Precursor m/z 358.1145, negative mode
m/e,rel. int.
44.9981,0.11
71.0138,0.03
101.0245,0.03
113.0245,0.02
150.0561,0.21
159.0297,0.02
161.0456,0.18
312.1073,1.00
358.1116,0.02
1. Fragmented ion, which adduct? [M+HCOO]-
2. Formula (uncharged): C14H19NO7
3. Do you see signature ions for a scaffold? 113.0245 = hexuronic-acid or hexose ring fragment
4. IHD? 6
5. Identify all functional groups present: amide, alcohol, glycoside, benzene ring
6. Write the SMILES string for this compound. NC(=O)C(OC1OC(CO)C(O)C(O)C1O)c1ccccc1
7. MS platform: Orbitrap ID-X
8. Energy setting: 15% (normalized)
